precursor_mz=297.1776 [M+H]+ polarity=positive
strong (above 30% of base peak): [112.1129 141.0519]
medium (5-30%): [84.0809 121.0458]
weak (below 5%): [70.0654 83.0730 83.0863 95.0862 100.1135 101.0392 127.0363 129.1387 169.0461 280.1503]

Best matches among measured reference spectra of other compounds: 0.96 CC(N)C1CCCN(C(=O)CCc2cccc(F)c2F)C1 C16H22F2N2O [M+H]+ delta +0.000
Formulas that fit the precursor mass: C16H22F2N2O (+1.0 ppm), C9H19F3N8 (+6.2 ppm), C11H25FN4O2S (+7.1 ppm); 18 CHNOPSFCl formulas within 10 ppm
Formula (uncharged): C16H22F2N2O
Loss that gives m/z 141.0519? C8H16N2O
Translate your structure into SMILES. CC(N)C1CCCN(C(=O)CCc2cc(F)ccc2F)C1
Q: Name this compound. 1-[3-(1-aminoethyl)piperidin-1-yl]-3-(2,5-difluorophenyl)propan-1-one
Instrument: Bruker timsTOF Pro 2
Which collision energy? 40 eV
CCS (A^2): 159.7
